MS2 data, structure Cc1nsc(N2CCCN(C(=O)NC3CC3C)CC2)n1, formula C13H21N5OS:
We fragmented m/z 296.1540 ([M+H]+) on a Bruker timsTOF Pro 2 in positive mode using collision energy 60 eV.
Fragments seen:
mass=70.029, height=43
mass=74.006, height=57
mass=86.006, height=42
mass=87.001, height=55
mass=88.022, height=54
mass=101.017, height=74
mass=115.033, height=44
mass=128.029, height=100
CCS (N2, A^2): 161.4
